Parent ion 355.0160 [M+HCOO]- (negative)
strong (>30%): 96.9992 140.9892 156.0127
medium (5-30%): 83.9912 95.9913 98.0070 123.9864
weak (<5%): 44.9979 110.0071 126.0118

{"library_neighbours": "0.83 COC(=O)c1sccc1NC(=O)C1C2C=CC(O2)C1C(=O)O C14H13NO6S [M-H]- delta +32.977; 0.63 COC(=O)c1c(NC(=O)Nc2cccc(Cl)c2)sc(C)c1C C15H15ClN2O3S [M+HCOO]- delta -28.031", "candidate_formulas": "C13H11ClN2O3S (-0.3 ppm), C6H10F4N4O2S2 (-1.1 ppm), C12H8F5O2P (-1.3 ppm), C9H10O12 (+1.8 ppm), C10H9ClF2N2O5 (+3.2 ppm); 49 CHNOPSFCl formulas within 5 ppm", "formula": "C13H11ClN2O3S", "fragments": "156.0127 C6H6NO2S-; 96.9992 C4H3NS-; 95.9913 C4H2NS-", "rdbe": "9", "smiles": "COC(=O)c1sccc1NC(=O)Nc1ccc(Cl)cc1", "name": "methyl 3-{[(4-chloroanilino)carbonyl]amino}-2-thiophenecarboxylate", "instrument": "Orbitrap ID-X", "collision_energy": "60% (normalized)"}
